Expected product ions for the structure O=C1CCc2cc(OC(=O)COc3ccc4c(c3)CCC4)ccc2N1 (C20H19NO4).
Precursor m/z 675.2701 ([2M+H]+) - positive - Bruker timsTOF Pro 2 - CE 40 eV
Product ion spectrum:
dominant (> 30 %): 338.1386
intermediate (5–30 %): 164.0724
minor (≤ 5 %): 176.0695
CCS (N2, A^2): 282.7
